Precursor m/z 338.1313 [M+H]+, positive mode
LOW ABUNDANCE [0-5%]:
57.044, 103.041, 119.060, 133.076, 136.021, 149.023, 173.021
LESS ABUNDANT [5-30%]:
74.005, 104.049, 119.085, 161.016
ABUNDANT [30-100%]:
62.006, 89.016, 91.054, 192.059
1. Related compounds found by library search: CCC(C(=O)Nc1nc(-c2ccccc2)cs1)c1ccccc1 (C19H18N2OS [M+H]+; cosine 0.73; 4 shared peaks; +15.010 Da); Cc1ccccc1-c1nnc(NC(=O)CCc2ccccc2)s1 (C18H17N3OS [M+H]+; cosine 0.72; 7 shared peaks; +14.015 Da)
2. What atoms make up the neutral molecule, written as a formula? C19H19N3OS
3. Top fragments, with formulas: 192.059 C9H10N3S+; 161.016 C8H5N2S+; 119.085 C9H11+; 91.054 C7H7+
4. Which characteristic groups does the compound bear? amide; benzene ring
5. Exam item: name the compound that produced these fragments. N-methyl-2-phenyl-N-(5-phenyl-1,3,4-thiadiazol-2-yl)butanamide
6. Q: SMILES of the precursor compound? CCC(C(=O)N(C)c1nnc(-c2ccccc2)s1)c1ccccc1
7. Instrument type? Orbitrap ID-X
8. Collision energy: NCE 60%
